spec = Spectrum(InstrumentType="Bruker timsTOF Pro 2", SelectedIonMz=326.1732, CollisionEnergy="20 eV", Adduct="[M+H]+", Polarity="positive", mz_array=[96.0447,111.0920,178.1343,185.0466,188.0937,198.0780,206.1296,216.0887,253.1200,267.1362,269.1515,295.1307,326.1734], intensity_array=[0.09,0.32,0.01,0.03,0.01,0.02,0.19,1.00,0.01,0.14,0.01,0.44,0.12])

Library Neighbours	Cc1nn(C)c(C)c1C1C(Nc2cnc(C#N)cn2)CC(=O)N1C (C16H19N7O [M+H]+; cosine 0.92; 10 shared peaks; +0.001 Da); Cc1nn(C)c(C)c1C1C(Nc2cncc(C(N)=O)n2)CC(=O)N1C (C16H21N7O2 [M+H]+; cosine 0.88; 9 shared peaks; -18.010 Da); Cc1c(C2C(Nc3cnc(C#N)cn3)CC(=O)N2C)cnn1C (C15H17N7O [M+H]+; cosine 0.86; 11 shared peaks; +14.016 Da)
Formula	C16H19N7O
Neutral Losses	CH5N (methylamine) to 295.1307
Smiles	Cc1nn(C)c(C)c1C1C(Nc2ccc(C#N)nn2)CC(=O)N1C
